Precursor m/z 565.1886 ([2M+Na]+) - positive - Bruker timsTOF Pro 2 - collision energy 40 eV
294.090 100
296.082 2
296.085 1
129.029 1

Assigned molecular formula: C11H17N3O3S
Substructures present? alcohol; sulfonamide; pyridine; piperidine
Enter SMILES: NS(=O)(=O)c1cccnc1N1CCCC(CO)C1
Proper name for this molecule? 2-[3-(hydroxymethyl)piperidin-1-yl]pyridine-3-sulfonamide
